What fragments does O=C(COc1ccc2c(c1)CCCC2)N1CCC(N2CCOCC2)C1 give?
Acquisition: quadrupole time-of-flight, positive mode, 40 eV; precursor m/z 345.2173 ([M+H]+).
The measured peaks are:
+++, > 30 %	161.0968 / 317.1858
++, 5–30 %	82.0651 / 91.0538 / 105.0701 / 111.0689 / 113.0823 / 126.0919 / 129.1036 / 131.0856 / 133.1016 / 140.0706 / 140.1076 / 155.1199 / 157.1338 / 170.1090 / 189.0906 / 230.1555 / 258.1502 / 327.2090
CCS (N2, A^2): 176.2
